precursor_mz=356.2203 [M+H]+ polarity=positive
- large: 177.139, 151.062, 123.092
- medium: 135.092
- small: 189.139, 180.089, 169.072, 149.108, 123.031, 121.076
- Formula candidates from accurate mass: C20H28F3NO (+2.0 ppm), C18H25N7O (+2.7 ppm), C16H35Cl2N3O (-7.6 ppm); 33 CHNOPSFCl formulas within 10 ppm
- Formula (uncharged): C18H25N7O
- Suggested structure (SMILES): CC1(C)CN(C(=O)c2nc3n(n2)CCCN3)C1c1nccn1CC1CC1
- MS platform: Bruker timsTOF Pro 2
- CE: 40 eV
- CCS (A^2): 191.5
